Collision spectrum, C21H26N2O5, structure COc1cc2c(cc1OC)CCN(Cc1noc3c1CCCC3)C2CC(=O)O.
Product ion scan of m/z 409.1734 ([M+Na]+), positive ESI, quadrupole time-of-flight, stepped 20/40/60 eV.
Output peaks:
peak 136.0758 8 [C8H10NO+], peak 146.0569 4 [C7H9NNaO+], peak 172.0882 4 [C12H12O+], peak 190.0869 28 [C11H12NO2+], peak 191.1030 5, peak 191.1071 5 [C12H15O2+], peak 205.1106 32 [C12H15NO2+], peak 220.1360 4 [C13H18NO2+], peak 242.1149 42 [C13H17NNaO2+], peak 264.1165 4
peak 264.1244 11 [C14H18NO4+], peak 311.1410 6, peak 327.1712 100 [C19H23N2O3+], peak 328.1795 4 [C19H24N2O3+], peak 365.1852 44 [C20H26N2NaO3+], peak 409.1739 49 [C21H26N2NaO5+]
